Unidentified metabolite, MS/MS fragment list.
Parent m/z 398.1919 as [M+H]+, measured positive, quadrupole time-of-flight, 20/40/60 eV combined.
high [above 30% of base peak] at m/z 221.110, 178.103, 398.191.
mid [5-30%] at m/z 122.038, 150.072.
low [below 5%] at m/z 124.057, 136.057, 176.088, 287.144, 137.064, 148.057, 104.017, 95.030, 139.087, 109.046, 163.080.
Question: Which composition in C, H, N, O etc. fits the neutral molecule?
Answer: C19H28FN3O3S
Question: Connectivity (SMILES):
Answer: CC1(C)CCN(C(=O)NC2CCCN(c3ccccc3F)C2)CCS1(=O)=O
